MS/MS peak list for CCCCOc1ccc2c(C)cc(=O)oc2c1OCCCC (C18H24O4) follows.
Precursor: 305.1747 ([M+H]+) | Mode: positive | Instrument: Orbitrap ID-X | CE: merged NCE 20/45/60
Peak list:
91.054 | 7
103.054 | 16
119.049 | 15
137.060 | 5
147.044 | 31
164.047 | 3
175.039 | 2
192.042 | 10
193.050 | 100
205.050 | 2
249.112 | 20
305.175 | 94
